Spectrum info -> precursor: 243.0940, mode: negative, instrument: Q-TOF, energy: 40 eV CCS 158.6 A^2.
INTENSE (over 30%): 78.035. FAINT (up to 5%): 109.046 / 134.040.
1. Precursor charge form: [M-H]-
2. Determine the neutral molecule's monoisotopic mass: 244.1012
3. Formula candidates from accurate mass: C14H13FN2O (+0.3 ppm), C16H17Cl (-2.5 ppm), C9H13F5N2 (+5.7 ppm), C8H18ClFN2O3 (+9.3 ppm); 14 CHNOPSFCl formulas within 10 ppm
4. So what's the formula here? C14H13FN2O
5. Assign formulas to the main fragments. 109.046 C7H6F-; 78.035 C5H4N-
6. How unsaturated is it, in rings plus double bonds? 9
7. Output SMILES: Cc1cc(CNC(=O)c2ccncc2)ccc1F
